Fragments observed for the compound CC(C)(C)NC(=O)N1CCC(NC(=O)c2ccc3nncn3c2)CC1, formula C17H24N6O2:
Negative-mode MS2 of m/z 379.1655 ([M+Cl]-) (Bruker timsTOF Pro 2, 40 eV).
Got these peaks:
BIG PEAKS (over 30%) at m/z 118.0402 [C6H4N3-], 244.1207 [C12H14N5O-].
MID-SIZE PEAKS (5 to 30%) at m/z 244.1269.
